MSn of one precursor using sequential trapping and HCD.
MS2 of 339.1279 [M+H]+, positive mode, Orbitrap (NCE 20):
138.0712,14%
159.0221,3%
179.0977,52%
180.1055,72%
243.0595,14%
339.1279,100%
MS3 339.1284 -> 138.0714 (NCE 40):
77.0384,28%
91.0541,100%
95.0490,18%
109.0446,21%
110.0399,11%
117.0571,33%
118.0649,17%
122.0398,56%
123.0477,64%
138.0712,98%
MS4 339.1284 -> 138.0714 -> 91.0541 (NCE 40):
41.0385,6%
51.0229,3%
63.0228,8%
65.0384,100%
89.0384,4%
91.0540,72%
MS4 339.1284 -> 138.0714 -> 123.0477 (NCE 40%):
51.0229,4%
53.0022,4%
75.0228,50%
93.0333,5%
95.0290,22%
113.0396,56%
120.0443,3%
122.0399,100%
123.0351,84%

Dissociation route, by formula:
C15H20FN4O2S+ -(C7H11N3O2S)-> C8H9FN+ -(CH2FN)-> C7H7+
C15H20FN4O2S+ -(C7H11N3O2S)-> C8H9FN+ -(CH3)-> C7H6FN+
Which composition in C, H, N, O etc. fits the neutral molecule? C15H19FN4O2S. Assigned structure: c1ccc(F)c(N2CCN(S(=O)(=O)c3cn(C)nc3C)CC2)c1.
